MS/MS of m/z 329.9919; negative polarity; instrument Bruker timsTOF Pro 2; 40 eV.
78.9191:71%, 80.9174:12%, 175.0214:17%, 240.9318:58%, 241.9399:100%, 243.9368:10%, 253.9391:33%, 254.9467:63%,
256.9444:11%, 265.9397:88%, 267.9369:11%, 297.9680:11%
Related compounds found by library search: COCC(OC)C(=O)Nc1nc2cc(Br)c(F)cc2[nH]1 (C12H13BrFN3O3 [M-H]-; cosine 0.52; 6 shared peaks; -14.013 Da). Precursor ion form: [M-H]-. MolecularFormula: C11H14BrN3O2S. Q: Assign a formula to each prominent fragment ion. 297.9680 C10H9BrN3OS-; 265.9397 C9H5BrN3S-; 253.9391 C8H5BrN3S-; 241.9399 C7H5BrN3S-; 78.9191 Br-. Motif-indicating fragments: 78.9191 = bromide. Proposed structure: COC(CSc1nc2cc(Br)c(C)nc2[nH]1)OC.
